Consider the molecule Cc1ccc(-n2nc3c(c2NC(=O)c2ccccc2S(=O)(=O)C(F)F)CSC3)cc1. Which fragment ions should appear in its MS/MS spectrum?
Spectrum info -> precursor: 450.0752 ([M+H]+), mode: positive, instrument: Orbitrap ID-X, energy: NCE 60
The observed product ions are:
104.0253|8 / 105.0332|13 C7H5O+ / 106.0647|5 / 107.0725|12 / 130.0285|19 / 168.9953|100 C7H5O3S+ / 170.0602|5 / 170.9911|16 C7H4FO2S+ / 215.0643|12 C12H11N2S+ / 229.0434|13 C12H9N2OS+ / 291.0955|5 / 302.1302|6
